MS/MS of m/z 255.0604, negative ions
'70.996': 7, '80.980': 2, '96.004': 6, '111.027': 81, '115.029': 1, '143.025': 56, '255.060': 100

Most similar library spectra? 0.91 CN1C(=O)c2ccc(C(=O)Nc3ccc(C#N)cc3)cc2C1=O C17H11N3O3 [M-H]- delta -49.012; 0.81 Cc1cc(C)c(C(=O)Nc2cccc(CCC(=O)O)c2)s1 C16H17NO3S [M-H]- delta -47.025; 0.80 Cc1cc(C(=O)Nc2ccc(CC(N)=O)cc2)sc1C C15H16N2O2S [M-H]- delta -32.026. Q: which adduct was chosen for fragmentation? [M-H]-. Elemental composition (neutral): C14H12N2OS. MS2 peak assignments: 143.025 C8H3N2O-; 111.027 C6H7S-; 96.004 C5H4S-. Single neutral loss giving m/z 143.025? C6H8S. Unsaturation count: 10. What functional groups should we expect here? amide; nitrile; benzene ring; thiophene. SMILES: Cc1cc(C(=O)Nc2cccc(C#N)c2)sc1C. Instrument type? Bruker timsTOF Pro 2. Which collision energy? 20/40/60 eV combined. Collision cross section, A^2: 161.8.
